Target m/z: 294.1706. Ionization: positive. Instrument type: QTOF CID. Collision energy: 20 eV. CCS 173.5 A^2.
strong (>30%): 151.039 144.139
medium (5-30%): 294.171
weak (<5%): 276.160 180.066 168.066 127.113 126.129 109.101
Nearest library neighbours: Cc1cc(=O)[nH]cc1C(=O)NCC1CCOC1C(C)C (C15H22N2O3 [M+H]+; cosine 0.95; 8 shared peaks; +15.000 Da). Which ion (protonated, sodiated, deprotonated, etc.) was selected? [M+H]+. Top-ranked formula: C16H23NO4. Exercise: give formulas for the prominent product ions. 180.066 C9H10NO3+, 168.066 C8H10NO3+, 151.039 C8H7O3+, 144.139 C8H18NO+, 127.113 C8H15O+, 126.129 C8H16N+. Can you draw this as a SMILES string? C1(C)CC(CCNC(=O)c2cc(OC)ccc2O)CCO1. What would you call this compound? 2-hydroxy-5-methoxy-N-[2-(2-methyloxan-4-yl)ethyl]benzamide.
